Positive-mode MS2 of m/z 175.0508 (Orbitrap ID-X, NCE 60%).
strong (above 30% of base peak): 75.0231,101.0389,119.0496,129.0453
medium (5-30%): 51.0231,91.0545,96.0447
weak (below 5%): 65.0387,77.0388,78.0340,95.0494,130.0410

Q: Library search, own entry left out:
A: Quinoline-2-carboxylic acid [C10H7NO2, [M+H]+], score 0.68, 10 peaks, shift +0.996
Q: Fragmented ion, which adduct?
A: [M+H]+
Q: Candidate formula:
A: C9H6N2O2
Q: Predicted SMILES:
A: OC(=O)c1cc2ccccc2nn1
Q: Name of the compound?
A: cinnoline-3-carboxylic acid
